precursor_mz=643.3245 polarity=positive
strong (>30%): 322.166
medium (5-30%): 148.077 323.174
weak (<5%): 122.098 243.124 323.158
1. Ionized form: [2M+H]+
2. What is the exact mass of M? 321.1590
3. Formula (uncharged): C18H19N5O
4. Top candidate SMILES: CN(C)c1cccc(C(=O)Nc2cnn(Cc3ccncc3)c2)c1
5. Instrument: Bruker timsTOF Pro 2
6. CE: 20/40/60 eV combined
